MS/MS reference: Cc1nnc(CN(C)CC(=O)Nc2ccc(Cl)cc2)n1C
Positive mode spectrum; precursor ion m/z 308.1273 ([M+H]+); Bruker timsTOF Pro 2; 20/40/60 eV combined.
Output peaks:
mz,intensity
77.0391,6
98.0714,9
104.0498,7
105.0576,8
110.0717,43
110.9997,4
112.0075,4
113.0151,2
133.0528,4
140.0267,100
153.1141,75
181.1084,8
211.0640,50
308.1287,10
Ion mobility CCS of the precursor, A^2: 178.6
